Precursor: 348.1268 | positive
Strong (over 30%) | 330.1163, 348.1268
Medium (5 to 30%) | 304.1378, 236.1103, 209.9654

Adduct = [M+H]+
Formula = C18H21NO4S
Fragments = 330.1163 C18H20NO3S+; 304.1378 C17H22NO2S+; 236.1103 C13H18NOS+
Name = CaCCinh-A01
Smiles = CC(C)(C)C1CCc2c(sc(NC(=O)c3ccco3)c2C(=O)O)C1
Instrument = Orbitrap ID-X
Collision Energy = 20% (normalized)
